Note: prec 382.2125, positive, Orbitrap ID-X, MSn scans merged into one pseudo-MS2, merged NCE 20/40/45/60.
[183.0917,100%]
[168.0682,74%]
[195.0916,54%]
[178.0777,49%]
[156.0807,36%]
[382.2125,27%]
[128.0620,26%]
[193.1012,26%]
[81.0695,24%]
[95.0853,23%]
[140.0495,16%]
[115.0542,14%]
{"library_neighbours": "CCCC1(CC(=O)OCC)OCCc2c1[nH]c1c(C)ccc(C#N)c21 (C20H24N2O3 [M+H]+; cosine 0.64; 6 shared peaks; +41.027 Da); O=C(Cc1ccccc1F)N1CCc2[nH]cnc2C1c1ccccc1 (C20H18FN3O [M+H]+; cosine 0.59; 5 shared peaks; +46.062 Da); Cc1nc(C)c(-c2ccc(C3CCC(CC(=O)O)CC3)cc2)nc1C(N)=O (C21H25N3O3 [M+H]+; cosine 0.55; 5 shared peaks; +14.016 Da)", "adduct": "[M+H]+", "candidate_formulas": "C22H27N3O3 (0.0 ppm), C14H28F5N3O3 (+0.4 ppm), C10H27F4N9S (+1.6 ppm), C15H33ClN5O2P (-2.1 ppm); 25 CHNOPSFCl formulas within 5 ppm", "formula": "C22H27N3O3", "smiles": "COC(=O)CC1CCC(c2ccc(-c3nc(C(N)=O)c(C)nc3C)cc2)CC1"}
